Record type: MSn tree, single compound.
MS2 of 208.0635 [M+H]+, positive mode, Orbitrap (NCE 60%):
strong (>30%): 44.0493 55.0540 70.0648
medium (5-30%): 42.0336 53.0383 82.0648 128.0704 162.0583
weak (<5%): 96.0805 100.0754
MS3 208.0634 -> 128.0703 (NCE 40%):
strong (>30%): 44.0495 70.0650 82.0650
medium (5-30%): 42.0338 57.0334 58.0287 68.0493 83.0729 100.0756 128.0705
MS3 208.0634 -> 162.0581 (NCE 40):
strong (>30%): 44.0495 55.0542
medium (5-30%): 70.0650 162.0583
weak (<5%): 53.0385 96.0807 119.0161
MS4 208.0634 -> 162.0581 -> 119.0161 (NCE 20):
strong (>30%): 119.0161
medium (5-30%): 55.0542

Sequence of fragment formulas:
C7H14NO4S+ -(CH4O2S)-> C6H10NO2+
C7H14NO4S+ -(CH2O2)-> C6H12NO2S+ -(C2H5N)-> C4H7O2S+
Formula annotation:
C7H13NO4S
Propose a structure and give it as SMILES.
CN(CC(=O)O)C1CCS(=O)(=O)C1
